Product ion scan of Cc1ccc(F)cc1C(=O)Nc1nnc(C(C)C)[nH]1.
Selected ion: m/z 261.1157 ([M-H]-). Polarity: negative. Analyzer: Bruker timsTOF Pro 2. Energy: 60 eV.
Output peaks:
strong (>30%): 135.0315 [C5H3N4O-]
medium (5-30%): 151.0625 [C6H7N4O-]
weak (<5%): 109.0466 [C7H6F-]
CCS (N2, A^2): 162.6
